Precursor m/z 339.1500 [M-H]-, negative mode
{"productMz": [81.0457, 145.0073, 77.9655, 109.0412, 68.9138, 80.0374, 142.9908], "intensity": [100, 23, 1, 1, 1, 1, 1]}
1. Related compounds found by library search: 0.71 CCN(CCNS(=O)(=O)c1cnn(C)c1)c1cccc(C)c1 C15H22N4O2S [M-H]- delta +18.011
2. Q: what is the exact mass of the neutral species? 340.1569
3. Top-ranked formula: C15H24N4O3S
4. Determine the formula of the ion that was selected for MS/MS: C15H23N4O3S-
5. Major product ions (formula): 145.0073 C4H5N2O2S-; 81.0457 C4H5N2-
6. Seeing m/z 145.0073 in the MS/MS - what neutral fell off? C11H18N2O
7. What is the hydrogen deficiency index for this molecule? 6
8. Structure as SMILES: Cn1cc(S(=O)(=O)NCC(=O)N2CC(C)(C)C3CCCC32)cn1
9. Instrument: Bruker timsTOF Pro 2
10. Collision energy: 60 eV
11. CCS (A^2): 184.4
